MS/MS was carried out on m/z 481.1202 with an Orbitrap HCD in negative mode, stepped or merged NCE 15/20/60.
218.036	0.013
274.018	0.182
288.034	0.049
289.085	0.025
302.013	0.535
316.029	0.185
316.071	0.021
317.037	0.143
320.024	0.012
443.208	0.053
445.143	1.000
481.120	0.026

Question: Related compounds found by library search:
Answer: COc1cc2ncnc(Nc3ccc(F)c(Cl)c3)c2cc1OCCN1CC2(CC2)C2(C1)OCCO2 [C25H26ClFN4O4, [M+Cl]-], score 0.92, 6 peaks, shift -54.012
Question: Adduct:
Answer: [M+Cl]-
Question: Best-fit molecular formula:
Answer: C22H24ClFN4O3
Question: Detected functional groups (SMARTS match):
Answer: methoxy; tertiary amine; aniline nitrogen; benzene ring; morpholine; pyrimidine; aryl fluoride
Question: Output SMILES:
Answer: COc1cc2ncnc(Nc3ccc(F)c(Cl)c3)c2cc1OCCCN1CCOCC1
Question: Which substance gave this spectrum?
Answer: Gefitinib
